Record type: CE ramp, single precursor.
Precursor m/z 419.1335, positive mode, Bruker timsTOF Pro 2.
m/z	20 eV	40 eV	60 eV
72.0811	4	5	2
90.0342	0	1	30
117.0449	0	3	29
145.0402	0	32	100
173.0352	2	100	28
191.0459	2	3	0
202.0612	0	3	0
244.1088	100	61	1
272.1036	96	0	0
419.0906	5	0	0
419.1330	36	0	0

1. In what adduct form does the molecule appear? [M+H]+
2. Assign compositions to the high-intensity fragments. 272.1036 C14H14N3O3+, 145.0402 C8H5N2O+, 117.0449 C7H5N2+
3. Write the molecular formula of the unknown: C20H17F3N4O3
4. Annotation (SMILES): CCCN(CC(=O)Nc1ccc(F)c(F)c1F)C(=O)c1n[nH]c(=O)c2ccccc12
